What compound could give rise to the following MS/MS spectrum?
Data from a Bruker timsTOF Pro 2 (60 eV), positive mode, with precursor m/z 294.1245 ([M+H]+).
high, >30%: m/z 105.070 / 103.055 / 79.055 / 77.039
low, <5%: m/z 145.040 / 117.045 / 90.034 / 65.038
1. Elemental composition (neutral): C17H15N3O2
2. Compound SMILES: Cc1cccc(CNC(=O)c2nc3ccccc3c(=O)[nH]2)c1
